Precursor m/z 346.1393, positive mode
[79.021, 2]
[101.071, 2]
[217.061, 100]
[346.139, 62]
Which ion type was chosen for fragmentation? [M+H]+
Candidate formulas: C13H23F3NO4P (+1.0 ppm), C17H19N3O5 (-1.3 ppm), C12H28ClN3O2S2 (+2.5 ppm), C23H17F2N (-2.6 ppm), C8H21F2N9S2 (-2.7 ppm); 30 CHNOPSFCl formulas within 5 ppm
Based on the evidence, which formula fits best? C17H19N3O5
Can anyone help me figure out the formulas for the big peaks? 217.061 C11H9N2O3+
Identify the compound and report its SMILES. c1(C2(C)NC(=O)NC2=O)cccc(C(=O)N2CC3COCC(C2)O3)c1
Instrument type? Orbitrap ID-X
Collision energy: NCE 20%
